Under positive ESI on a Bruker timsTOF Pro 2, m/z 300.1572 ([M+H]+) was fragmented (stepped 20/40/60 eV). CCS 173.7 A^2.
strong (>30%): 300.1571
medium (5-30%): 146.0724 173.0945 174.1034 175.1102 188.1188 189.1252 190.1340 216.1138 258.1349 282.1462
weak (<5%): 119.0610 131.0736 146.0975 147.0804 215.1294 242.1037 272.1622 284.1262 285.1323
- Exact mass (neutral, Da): 299.1495
- Report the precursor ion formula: C14H18N7O+
- Top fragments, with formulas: 284.1262 C13H14N7O+; 282.1462 C14H16N7+; 216.1138 C12H14N3O+; 215.1294 C12H15N4+; 190.1340 C11H16N3+; 188.1188 C11H14N3+; 174.1034 C10H12N3+; 146.0724 C8H8N3+
- Formula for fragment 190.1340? C11H16N3+
- Neutral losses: H2O (water) to 282.1462
- Suggest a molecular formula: C14H17N7O
- How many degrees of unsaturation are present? 10
- Structural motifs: amide, pyridine, pyrazole
- What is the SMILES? Cc1nn(C)c2nc(C(C)C)cc(C(=O)Nc3nnc[nH]3)c12
